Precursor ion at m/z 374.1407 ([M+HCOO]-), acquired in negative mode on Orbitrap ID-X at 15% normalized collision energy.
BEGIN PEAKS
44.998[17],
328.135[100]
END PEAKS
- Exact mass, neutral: 329.1427
- Possible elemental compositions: C19H20FNO3 (-0.7 ppm), C22H19NO2 (+2.8 ppm), C13H26Cl2FN3O (-3.6 ppm); 24 CHNOPSFCl formulas within 5 ppm
- Anyone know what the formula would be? C19H20FNO3
- Precursor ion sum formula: C20H21FNO5-
- Exam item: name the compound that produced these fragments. N-(2-cyclopropyl-2-hydroxy-2-phenylethyl)-3-fluoro-4-methoxybenzamide
- SMILES: COc1ccc(C(=O)NCC(O)(c2ccccc2)C2CC2)cc1F
